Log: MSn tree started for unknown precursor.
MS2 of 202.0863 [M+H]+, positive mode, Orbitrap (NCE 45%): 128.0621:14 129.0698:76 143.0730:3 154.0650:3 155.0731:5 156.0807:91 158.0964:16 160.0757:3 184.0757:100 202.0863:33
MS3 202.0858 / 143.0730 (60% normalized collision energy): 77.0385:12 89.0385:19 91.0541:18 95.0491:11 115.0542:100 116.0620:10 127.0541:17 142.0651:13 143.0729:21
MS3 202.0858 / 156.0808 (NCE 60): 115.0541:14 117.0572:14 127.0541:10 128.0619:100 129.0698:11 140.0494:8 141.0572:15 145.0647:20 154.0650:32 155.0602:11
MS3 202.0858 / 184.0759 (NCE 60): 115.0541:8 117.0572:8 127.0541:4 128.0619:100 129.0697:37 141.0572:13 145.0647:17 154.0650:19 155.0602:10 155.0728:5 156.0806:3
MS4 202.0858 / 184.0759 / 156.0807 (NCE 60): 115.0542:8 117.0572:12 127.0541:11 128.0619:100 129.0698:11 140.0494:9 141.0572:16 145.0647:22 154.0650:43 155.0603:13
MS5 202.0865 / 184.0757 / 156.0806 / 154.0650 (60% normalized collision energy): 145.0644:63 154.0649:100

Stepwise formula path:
C12H12NO2+, minus C2H3O2 gives C10H9N+
C12H12NO2+, minus CH2O2 gives C11H10N+
C12H12NO2+, minus H2O gives C12H10NO+, minus CO gives C11H10N+, minus H2 gives C11H8N+
Q: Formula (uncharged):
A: C12H11NO2
Q: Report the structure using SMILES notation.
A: Cc1nc2ccccc2c(C)c1C(=O)O
